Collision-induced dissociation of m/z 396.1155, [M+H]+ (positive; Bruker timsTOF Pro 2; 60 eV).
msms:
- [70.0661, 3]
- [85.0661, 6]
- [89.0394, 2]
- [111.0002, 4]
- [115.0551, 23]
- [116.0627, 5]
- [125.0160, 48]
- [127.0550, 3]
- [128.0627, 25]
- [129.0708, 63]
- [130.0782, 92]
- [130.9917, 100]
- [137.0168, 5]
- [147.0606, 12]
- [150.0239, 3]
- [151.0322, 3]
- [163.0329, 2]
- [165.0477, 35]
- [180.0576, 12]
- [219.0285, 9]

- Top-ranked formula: C18H22ClN3O3S
- Enter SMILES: O=S(=O)(c1cnn(C2CCOCC2)c1)N1CCCC1c1cccc(Cl)c1
